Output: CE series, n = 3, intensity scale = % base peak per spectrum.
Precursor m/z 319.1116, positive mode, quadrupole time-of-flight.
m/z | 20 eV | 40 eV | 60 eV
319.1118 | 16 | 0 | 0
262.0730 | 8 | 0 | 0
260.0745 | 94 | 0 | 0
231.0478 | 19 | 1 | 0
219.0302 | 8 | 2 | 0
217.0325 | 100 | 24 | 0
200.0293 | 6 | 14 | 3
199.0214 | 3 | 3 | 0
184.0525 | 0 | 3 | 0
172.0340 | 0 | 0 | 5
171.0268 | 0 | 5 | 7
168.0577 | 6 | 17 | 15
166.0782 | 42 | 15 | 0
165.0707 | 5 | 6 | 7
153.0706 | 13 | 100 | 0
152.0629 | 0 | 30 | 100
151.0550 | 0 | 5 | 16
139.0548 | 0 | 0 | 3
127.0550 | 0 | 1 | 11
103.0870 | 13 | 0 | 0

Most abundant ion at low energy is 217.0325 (C12H9O2S+); at high energy it is 152.0629 (C12H8+).
adduct	[M+H]+
fragments	260.0745 C14H14NO2S+; 231.0478 C13H11O2S+; 217.0325 C12H9O2S+; 200.0293 C12H8OS+; 153.0706 C12H9+; 152.0629 C12H8+; 151.0550 C12H7+; 103.0870 C4H11N2O+
formula	C16H18N2O3S
smiles	CNC(=O)CN(C)S(=O)(=O)c1ccccc1-c1ccccc1
